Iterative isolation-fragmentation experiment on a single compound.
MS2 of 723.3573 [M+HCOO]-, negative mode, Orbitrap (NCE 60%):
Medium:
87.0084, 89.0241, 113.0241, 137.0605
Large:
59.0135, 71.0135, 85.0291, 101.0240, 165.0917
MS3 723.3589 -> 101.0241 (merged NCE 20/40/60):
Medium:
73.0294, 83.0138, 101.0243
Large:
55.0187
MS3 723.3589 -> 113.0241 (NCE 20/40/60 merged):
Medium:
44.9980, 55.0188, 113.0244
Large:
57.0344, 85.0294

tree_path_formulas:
C37H55O14- -(C33H50O11)-> C4H5O3-
C37H55O14- -(C32H50O11)-> C5H5O3-
- What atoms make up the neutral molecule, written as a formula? C36H54O12
- Superclass/class: Steroids and steroid derivatives / Steroidal glycosides
- Structure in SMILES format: CC(C)(O)C=CC(=O)C(C)(O)C1C(O)CC2(C)C3CC=C4C(CC(OC5OC(CO)C(O)C(O)C5O)C(=O)C4(C)C)C3(C)C(=O)CC12C
- Exam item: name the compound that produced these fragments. arvenin III
